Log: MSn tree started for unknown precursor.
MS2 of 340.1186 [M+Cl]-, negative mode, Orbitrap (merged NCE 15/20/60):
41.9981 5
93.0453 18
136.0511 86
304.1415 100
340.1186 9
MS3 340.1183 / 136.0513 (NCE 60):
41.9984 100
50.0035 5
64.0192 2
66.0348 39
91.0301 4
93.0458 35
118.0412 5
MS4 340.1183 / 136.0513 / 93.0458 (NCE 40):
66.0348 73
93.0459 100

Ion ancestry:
C14H19ClN5O3-, minus C8H13ClN2O2 gives C6H6N3O-, minus CHNO gives C5H5N2-
Formula: C14H19N5O3
Smiles: CCC(=O)N1CCC(NC(=O)Nc2ccc(C(N)=O)nc2)C1
Name: 5-{[(1-propanoylpyrrolidin-3-yl)carbamoyl]amino}pyridine-2-carboxamide
